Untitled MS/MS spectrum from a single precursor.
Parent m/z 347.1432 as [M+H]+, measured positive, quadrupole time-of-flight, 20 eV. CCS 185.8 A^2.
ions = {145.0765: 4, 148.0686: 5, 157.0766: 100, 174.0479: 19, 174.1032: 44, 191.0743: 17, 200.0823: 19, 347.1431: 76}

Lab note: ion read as [M+H]+, so M = 347.1432 - 1.0073 = 346.1359 Da.
Accurate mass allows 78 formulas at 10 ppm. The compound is C16H16F2N6O (+1.6 ppm, 11 rings plus double bonds).
Interpretation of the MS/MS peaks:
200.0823 C11H10N3O+, loss of C5H7F2N3
191.0743 C6H9F2N4O+, loss of C10H8N2
174.0479 C6H6F2N3O+, loss of C10H11N3
148.0686 C5H8F2N3+, loss of C11H9N3O
145.0765 C9H9N2+, loss of C7H8F2N4O
Solution: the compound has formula C16H16F2N6O and SMILES O=C(NCc1ncc(-c2ccccc2)[nH]1)Nc1ccn(CC(F)F)n1.
